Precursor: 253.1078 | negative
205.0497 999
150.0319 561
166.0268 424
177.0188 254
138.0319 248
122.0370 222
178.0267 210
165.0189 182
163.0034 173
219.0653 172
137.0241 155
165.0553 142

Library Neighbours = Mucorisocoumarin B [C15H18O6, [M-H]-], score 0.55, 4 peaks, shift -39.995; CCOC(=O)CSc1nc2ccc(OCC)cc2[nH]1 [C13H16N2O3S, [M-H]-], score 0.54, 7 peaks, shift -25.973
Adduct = [M-H]-
Candidate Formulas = C11H20F2O2S (-0.5 ppm), C7H11FN10 (-0.6 ppm), C13H18O5 (-1.4 ppm), C9H14F4N4 (-1.5 ppm), C7H19N4O4P (+2.7 ppm); 8 CHNOPSFCl formulas within 5 ppm
Formula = C13H18O5
Fragments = 205.0497 C11H9O4-; 166.0268 C8H6O4-; 150.0319 C8H6O3-
Class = Carbonyl compounds
Smiles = CCCC(=O)c1c(OC)cc(O)c(CCO)c1O
Name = Phomalone
Reported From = Leptosphaeria etheridgei
Instrument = Orbitrap ID-X
Collision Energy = 60% (normalized)
